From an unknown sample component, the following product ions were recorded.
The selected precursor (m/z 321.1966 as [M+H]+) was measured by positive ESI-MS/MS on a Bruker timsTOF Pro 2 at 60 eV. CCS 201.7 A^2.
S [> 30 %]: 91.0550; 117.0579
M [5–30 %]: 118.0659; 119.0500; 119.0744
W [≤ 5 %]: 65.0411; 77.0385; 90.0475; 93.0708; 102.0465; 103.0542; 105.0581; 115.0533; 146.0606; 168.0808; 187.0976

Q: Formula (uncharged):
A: C21H24N2O
Q: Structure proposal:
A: O=C(c1ccc2c(c1)CNC2)N1CCC(Cc2ccccc2)CC1
